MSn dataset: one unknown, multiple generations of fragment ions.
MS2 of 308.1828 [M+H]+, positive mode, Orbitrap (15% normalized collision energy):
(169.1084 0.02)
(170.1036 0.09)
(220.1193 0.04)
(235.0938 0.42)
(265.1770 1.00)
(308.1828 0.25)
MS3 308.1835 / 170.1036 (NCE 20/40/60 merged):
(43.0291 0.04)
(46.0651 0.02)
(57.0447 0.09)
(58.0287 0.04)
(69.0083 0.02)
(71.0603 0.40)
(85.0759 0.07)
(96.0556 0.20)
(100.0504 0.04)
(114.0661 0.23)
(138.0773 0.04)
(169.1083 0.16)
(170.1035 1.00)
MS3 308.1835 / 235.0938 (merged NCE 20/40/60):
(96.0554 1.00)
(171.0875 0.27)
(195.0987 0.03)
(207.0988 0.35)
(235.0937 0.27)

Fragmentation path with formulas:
C13H22N7O2+, minus C7H10N2O gives C6H12N5O+
C13H22N7O2+, minus C4H11N gives C9H11N6O2+
What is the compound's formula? C13H21N7O2. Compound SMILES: CCN(CC)C(=O)CN(C#N)c1nc(OC)nc(N(C)C)n1.
